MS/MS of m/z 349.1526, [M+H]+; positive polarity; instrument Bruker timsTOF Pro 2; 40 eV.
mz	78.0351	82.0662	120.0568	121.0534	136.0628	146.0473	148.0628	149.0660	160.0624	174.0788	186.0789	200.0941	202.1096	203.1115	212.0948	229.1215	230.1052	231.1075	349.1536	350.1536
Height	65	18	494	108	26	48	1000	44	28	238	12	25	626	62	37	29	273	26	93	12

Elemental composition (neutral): C17H16N8O. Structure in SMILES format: c1ccc(-c2noc(C3CCN(c4ccc5nncn5n4)CC3)n2)nc1.
